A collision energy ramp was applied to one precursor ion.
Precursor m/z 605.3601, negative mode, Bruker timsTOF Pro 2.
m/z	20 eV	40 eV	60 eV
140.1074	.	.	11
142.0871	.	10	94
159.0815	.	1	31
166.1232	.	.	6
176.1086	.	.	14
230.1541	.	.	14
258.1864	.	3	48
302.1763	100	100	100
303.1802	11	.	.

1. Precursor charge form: [2M-H]-
2. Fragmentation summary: 302.1763 C18H24NO3-; 258.1864 C17H24NO-; 230.1541 C15H20NO-; 176.1086 C11H14NO-; 159.0815 C11H11O-; 142.0871 C7H12NO2-; 140.1074 C8H14NO-
3. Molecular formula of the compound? C18H25NO3
4. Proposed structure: Cc1ccccc1C(C)CC(=O)N1CCC(CC(=O)O)CC1
